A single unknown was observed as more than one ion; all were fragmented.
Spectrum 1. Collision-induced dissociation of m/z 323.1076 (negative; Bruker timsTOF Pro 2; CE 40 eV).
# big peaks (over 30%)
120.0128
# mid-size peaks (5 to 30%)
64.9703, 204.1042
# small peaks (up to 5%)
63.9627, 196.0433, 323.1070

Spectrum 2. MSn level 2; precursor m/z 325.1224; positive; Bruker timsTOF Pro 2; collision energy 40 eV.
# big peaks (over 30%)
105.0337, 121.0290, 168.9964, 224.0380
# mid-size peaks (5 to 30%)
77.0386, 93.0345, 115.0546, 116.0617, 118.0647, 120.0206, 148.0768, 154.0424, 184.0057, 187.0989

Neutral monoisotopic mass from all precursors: 324.1149 from 323.1076 as [M-H]-; 324.1151 from 325.1224 as [M+H]+.
Which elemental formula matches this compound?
C15H20N2O4S
Assigned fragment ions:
from the [M-H]- precursor, 204.1042 C12H14NO2-; 120.0128 C3H6NO2S-; 64.9703 HO2S-; 63.9627 O2S-
Annotated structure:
C=CCNS(=O)(=O)c1cccc(C(=O)NC2CCCOC2)c1
